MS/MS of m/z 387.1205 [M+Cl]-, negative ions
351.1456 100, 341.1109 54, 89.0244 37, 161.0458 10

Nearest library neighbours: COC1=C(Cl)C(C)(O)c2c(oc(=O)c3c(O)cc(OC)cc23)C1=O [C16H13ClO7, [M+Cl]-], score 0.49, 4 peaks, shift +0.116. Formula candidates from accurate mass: C17H19F3N4O (0.0 ppm), C13H25ClN4O5 (-0.7 ppm), C16H26F2O4S (-2.5 ppm), C20H18F2N4 (+3.3 ppm), C14H25F5O2S (+4.4 ppm); 30 CHNOPSFCl formulas within 5 ppm. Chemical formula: C17H19F3N4O. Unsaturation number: 9. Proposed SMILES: Cn1nc(-c2cccnc2)cc1C(=O)NC1(C(F)(F)F)CCCCC1. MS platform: Orbitrap ID-X. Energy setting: NCE 15%.
